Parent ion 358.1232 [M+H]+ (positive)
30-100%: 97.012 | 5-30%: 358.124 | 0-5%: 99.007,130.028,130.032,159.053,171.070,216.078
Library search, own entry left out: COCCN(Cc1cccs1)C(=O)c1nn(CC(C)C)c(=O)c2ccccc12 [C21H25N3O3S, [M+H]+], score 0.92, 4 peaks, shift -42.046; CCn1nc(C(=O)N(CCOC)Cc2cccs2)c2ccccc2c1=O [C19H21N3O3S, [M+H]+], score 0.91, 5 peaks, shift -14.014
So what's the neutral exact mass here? 357.1147
Which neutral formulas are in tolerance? C18H19N3O3S (+3.4 ppm), C13H25FNO5PS (-4.4 ppm), C14H23F3NO2PS (+5.6 ppm); 83 CHNOPSFCl formulas within 10 ppm
Elemental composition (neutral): C18H19N3O3S
Product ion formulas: 97.012 C5H5S+
Functional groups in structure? amide, methoxy, benzene ring, thiophene
So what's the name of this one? N-(2-methoxyethyl)-3-methyl-4-oxo-N-[(thiophen-2-yl)methyl]-3,4-dihydrophthalazine-1-carboxamide
Resolved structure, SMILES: O=C(c1nn(C)c(=O)c2ccccc12)N(CCOC)Cc1cccs1
Which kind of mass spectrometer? Bruker timsTOF Pro 2
Collision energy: stepped 20/40/60 eV
CCS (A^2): 259.1
